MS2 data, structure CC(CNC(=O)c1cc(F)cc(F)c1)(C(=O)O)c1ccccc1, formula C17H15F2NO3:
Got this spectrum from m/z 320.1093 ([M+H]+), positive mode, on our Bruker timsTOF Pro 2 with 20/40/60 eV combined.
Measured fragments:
strong (>30%): 113.020 [C6H3F2+] 141.016 [C7H3F2O+] 274.105 [C16H14F2NO+]
weak (<5%): 117.071 302.100 [C17H14F2NO2+]
